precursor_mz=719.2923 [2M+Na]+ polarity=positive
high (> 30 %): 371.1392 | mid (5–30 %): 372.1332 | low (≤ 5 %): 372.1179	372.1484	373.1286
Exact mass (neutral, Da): 348.1508. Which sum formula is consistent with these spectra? C18H24N2O3S. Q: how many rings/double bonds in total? 8. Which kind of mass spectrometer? Bruker timsTOF Pro 2. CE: 40 eV. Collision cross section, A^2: 283.0.
